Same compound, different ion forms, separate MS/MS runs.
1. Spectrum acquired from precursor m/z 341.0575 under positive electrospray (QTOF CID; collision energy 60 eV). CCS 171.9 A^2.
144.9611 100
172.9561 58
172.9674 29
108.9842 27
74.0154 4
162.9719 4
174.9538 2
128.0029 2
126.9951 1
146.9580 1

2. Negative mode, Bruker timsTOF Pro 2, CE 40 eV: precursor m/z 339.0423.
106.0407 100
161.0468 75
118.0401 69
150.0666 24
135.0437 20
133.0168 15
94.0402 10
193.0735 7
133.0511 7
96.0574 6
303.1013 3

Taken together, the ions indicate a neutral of 340.0502 from 341.0575 as [M+H]+; 340.0496 from 339.0423 as [M-H]-.
{"formula": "C14H14Cl2N4O2", "fragments": "from the [M+H]+ precursor, 172.9561 C7H3Cl2O+, 144.9611 C6H3Cl2+, 108.9842 C6H2Cl+, 74.0154 C6H2+", "smiles": "COC1CC(c2ncn[nH]2)N(C(=O)c2cccc(Cl)c2Cl)C1"}
